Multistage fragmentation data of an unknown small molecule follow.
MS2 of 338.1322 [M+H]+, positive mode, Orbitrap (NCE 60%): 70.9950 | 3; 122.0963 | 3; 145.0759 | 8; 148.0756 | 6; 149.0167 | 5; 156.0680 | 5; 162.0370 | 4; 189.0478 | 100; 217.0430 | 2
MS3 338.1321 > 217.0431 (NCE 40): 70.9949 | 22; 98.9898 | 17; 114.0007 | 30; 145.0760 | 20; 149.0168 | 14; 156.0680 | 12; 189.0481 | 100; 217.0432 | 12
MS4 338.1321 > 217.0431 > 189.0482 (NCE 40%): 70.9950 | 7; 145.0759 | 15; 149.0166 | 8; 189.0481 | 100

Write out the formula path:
C19H20N3OS+ -(C8H11N)-> C11H9N2OS+ -(CO)-> C10H9N2S+
Identify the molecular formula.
C19H19N3OS
Structure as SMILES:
Cc1cccc(NC(=O)Cc2csc(Nc3ccccc3)n2)c1C
